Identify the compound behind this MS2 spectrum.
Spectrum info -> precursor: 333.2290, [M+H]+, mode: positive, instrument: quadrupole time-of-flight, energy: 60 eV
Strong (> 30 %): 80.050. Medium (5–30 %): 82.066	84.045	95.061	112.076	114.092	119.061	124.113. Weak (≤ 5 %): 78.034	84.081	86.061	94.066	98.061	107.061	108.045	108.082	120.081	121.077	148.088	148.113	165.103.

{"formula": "C18H28N4O2", "smiles": "COC1CC(c2ncc[nH]2)N(CC(=O)N(C2CCCC2)C2CC2)C1", "name": "N-cyclopentyl-N-cyclopropyl-2-[(4R)-2-(1H-imidazol-2-yl)-4-methoxypyrrolidin-1-yl]acetamide"}
